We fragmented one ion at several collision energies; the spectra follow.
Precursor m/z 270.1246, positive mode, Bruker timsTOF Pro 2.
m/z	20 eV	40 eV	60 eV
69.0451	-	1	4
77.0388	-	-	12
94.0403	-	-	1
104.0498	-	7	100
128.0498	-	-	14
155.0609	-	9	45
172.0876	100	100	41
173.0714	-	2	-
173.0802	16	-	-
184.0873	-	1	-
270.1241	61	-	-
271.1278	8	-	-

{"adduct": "[M+H]+", "formula": "C15H15N3O2", "smiles": "O1CCC(C(=O)Nc2ccnc(-c3ccccc3)n2)C1", "name": "N-(2-phenylpyrimidin-4-yl)oxolane-3-carboxamide"}
